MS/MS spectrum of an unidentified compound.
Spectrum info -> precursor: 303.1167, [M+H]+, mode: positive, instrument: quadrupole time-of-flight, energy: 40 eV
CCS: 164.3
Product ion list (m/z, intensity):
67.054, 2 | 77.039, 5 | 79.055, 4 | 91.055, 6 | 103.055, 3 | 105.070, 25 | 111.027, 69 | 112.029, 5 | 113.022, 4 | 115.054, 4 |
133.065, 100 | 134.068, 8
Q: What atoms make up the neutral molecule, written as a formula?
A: C16H18N2O2S
Q: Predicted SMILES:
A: CC(NC(=O)NC1c2ccccc2CC1O)c1cccs1
